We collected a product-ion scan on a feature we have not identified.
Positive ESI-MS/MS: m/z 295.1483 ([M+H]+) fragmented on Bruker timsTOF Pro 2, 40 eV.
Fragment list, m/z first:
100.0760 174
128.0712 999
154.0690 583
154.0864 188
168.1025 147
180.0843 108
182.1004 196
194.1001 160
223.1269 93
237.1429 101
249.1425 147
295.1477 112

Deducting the [M+H]+ adduct from the precursor gives 295.1483 - 1.0073 = 294.1410 Da.
10 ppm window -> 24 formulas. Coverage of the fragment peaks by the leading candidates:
C12H23FN2O3S -1.1 ppm, 82%
C15H22N2O2S +2.8 ppm, 100%
C12H20F2N2O4 +6.5 ppm, 70%
C8H19FN8OS +8.0 ppm, 54%
C10H20F2N6S -9.5 ppm, 48%
C15H22N2O2S (+2.8 ppm, RDBE 6) gives the best fit to the product ions.
Main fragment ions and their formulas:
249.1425 C14H21N2S+, loss of formic acid (or H2O + CO) (CH2O2)
194.1001 C11H16NS+, loss of C4H7NO2
182.1004 C10H16NS+, loss of C5H7NO2
180.0843 C10H14NS+, loss of C5H9NO2
168.1025 C9H14NO2+, loss of C6H9NS
154.0864 C8H12NO2+, loss of C7H11NS
154.0690 C8H12NS+, loss of C7H11NO2
128.0712 C6H10NO2+, loss of C9H13NS
100.0760 C5H10NO+, loss of C10H13NOS
The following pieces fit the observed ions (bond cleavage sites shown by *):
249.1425 *CCC(*)N1CCCC(c2nc(C(C)C)cs2)C1
194.1001 *CCCC(C*)c1nc(C(C)C)cs1
168.1025 *C1CCCN(C2CCOC2=O)C1
154.0864 *CCCN(C*)C1CCOC1=O
Structure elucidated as C1CC(c2nc(C(C)C)cs2)CN(C2CCOC2=O)C1; its formula is C15H22N2O2S.
